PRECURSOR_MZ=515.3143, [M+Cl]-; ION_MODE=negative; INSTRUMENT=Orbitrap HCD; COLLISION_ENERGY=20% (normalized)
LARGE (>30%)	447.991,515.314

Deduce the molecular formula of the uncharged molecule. C28H48O6
